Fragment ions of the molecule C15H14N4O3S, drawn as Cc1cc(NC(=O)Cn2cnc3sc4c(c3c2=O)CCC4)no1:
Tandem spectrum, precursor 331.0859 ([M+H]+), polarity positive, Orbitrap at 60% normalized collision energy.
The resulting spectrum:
99.0549	2
104.0491	2
150.0369	3
166.0319	2
175.0322	100
176.0163	3
177.0479	19
178.0320	4
193.0428	3
205.0429	17
223.0536	3
233.0379	3
